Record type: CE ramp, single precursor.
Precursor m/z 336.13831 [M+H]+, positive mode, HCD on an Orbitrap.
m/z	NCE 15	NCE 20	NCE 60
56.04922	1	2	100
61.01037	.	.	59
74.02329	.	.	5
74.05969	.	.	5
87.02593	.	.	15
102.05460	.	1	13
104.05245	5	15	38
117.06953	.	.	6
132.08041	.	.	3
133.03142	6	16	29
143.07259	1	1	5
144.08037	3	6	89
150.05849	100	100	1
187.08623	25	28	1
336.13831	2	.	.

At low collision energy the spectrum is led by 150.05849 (C5H12NO2S+); at high energy, 56.04922 (C3H6N+) takes over.
Formula	C16H21N3O3S
Smiles	CSCCC(NC(=O)NCCc1c[nH]c2ccccc12)C(=O)O
